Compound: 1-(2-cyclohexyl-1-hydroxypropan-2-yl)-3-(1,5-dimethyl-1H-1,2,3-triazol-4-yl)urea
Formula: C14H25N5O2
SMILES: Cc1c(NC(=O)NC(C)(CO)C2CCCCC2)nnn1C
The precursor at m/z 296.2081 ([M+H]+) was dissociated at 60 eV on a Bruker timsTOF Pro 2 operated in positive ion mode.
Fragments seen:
strong (>30%): 139.062
medium (5-30%): 79.055 81.070 83.061 111.055 113.083
weak (<5%): 82.029 85.076
